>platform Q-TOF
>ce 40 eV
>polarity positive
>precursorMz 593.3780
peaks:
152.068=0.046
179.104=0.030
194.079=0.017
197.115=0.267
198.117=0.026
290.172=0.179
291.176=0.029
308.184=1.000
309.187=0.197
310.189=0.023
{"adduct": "[2M+Na]+", "formula": "C15H27NO4", "fragments": "308.184 C15H27NNaO4+, 290.172 C15H25NNaO3+, 152.068 C6H11NNaO2+", "smiles": "CCCC(O)(CCC)CC(=O)N1CCCCC1C(=O)O"}
